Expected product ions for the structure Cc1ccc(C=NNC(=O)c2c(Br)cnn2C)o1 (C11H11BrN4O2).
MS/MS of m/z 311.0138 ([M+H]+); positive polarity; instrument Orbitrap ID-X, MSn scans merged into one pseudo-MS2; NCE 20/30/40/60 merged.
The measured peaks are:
42.034 10
52.018 5
53.026 9
53.039 13 C4H5+
80.037 32 C4H4N2+
104.933 5
108.044 24 C6H6NO+
117.929 6
131.944 6
186.950 100 C5H4BrN2O+
203.977 3 C5H7BrN3O+
204.961 48
293.003 2 C11H10BrN4O+
311.014 29 C11H12BrN4O2+
